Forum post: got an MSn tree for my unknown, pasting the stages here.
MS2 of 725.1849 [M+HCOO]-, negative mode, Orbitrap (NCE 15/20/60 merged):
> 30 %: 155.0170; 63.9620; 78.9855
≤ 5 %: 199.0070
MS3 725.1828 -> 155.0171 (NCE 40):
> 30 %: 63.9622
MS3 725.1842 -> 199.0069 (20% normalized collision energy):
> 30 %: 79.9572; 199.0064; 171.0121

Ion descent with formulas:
C35H37N2O11S2- -(C28H30N2O9S)-> C7H7O2S-
What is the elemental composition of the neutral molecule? C34H36N2O9S2
Structure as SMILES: c1(N(CC(=O)OC)S(C)(=O)=O)ccc(CN(c2ccc(OCc3ccc(C)cc3)c(C(=O)OC)c2)S(=O)(=O)Cc2ccccc2)cc1
Assigned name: PTP1B-IN-2
